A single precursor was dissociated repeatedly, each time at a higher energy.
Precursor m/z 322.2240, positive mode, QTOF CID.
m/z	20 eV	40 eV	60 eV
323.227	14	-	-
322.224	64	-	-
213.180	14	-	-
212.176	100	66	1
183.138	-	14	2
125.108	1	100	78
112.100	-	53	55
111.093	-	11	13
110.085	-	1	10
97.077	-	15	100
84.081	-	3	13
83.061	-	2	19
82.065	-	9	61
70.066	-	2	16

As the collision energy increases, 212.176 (C11H22N3O+) gives way to 97.077 (C5H9N2+) as the dominant ion.
ADDUCT: [M+H]+
FRAGMENTS: 212.176 C11H22N3O+; 125.108 C7H13N2+; 112.100 C6H12N2+; 111.093 C6H11N2+; 97.077 C5H9N2+; 84.081 C5H10N+; 83.061 C4H7N2+; 82.065 C5H8N+
FORMULA: C16H27N5O2
SMILES: Cc1cc(O)nc(C(C)N2CCN(CC(=O)NC(C)C)CC2)n1
NAME: 2-{4-[1-(4-hydroxy-6-methylpyrimidin-2-yl)ethyl]piperazin-1-yl}-N-(propan-2-yl)acetamide
